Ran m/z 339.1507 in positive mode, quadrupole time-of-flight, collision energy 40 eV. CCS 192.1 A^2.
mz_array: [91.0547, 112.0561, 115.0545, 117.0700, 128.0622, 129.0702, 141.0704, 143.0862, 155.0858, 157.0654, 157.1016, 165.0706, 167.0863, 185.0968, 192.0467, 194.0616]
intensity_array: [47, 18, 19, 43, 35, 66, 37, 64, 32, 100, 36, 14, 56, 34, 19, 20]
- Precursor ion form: [M+H]+
- Anyone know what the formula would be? C20H19FN2O2
- Proposed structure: NC(=O)c1cc(NC(=O)C2CC23CCCc2ccccc23)ccc1F
